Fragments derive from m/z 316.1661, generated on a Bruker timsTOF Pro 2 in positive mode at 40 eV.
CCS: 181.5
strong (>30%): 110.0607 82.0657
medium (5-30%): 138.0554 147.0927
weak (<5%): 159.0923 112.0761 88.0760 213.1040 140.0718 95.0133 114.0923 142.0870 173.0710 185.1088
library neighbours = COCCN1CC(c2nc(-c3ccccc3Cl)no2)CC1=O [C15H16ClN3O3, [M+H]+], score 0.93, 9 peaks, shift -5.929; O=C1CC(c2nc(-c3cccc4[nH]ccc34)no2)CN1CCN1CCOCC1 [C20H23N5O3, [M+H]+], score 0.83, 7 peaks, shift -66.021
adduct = [M+H]+
formula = C17H21N3O3
smiles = CCc1ccc(-c2noc(C3CC(=O)N(CCOC)C3)n2)cc1
name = 4-[3-(4-ethylphenyl)-1,2,4-oxadiazol-5-yl]-1-(2-methoxyethyl)pyrrolidin-2-one
